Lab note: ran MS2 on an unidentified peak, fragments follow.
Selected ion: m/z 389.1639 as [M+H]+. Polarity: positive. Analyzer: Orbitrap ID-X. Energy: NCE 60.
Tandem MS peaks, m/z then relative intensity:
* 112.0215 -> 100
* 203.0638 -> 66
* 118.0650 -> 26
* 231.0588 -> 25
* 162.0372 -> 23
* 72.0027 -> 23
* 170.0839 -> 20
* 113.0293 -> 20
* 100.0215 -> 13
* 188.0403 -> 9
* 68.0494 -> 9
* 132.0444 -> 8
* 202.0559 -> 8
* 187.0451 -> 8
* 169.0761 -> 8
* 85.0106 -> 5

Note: [M+H]+ assumed; M = 389.1639 - 1.0073 = 388.1566 Da.
Exam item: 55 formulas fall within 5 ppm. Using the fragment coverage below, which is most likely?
C19H24N4O3S -0.7 ppm, 100%
C14H25ClN8OS +1.5 ppm, 91%
C13H25N8O2PS +1.9 ppm, 100%
C12H24N10OS2 -2.5 ppm, 91%
C12H21FN10O2S +3.2 ppm, 100%
Rather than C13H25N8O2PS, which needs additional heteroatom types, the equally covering C19H24N4O3S is selected (-0.7 ppm, RDBE 10).
Peak-by-peak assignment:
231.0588 C12H11N2OS+, loss of C7H14N2O2
203.0638 C11H11N2S+, loss of C8H14N2O3
188.0403 C10H8N2S+, loss of C9H17N2O3
132.0444 C8H6NO+, loss of C11H19N3O2S
118.0650 C8H8N+, loss of C11H17N3O3S
113.0293 C5H7NS+, loss of C14H18N3O3
112.0215 C5H6NS+, loss of C14H19N3O3
100.0215 C4H6NS+, loss of C15H19N3O3
68.0494 C4H6N+, loss of C15H19N3O3S
Annotation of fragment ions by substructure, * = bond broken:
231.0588 *C(=O)c1cccc(NCc2nc(C)cs2)c1
203.0638 *c1cccc(NCc2nc(C)cs2)c1
188.0403 *c1cccc(NCc2nc(*)cs2)c1
132.0444 *CNc1cccc(C(*)=O)c1
It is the C19H24N4O3S compound drawn as COCC(=O)N1CCN(C(=O)c2cccc(NCc3nc(C)cs3)c2)CC1.
